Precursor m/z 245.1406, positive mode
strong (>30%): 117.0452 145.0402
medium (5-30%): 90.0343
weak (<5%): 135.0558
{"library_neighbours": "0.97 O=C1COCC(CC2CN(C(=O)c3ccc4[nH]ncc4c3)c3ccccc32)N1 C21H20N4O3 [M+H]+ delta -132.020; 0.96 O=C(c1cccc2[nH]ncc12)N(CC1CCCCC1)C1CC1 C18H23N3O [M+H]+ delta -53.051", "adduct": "[M+H]+", "formula": "C13H16N4O", "precursor_ion": "C13H17N4O+", "fragments": "145.0402 C8H5N2O+, 117.0452 C7H5N2+", "groups": "amide; tertiary amine; benzene ring; piperazine; pyrazole", "smiles": "CN1CCN(C(=O)c2ccc3[nH]ncc3c2)CC1", "instrument": "Bruker timsTOF Pro 2", "collision_energy": "40 eV"}
